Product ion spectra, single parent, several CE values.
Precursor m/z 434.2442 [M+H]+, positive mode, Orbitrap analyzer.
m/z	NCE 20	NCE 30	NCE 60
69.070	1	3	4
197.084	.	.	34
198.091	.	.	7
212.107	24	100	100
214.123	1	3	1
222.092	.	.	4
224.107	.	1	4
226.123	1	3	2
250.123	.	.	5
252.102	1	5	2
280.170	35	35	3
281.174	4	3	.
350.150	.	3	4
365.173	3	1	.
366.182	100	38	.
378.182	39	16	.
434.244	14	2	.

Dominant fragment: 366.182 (C21H24N3O3+) at low energy, 212.107 (C14H14NO+) at high energy.
Fragments: 378.182 C22H24N3O3+; 366.182 C21H24N3O3+; 280.170 C19H22NO+; 212.107 C14H14NO+; 197.084 C13H11NO+
Formula: C26H31N3O3
Smiles: C=CC(C)(C)c1[nH]c2cc3c(cc2c1CC1NC(=O)C2CCCN2C1=O)C=CC(C)(C)O3
Name: Asperversiamide F
